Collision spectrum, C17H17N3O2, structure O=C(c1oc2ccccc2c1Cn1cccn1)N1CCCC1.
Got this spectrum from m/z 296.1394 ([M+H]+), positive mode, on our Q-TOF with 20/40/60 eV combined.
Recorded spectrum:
+++ (30-100%): 159.0454, 228.1037. ++ (5-30%): 77.0399, 103.0554, 131.0501, 225.0667, 296.1405. + (0-5%): 200.1080.
CCS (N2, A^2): 167.5
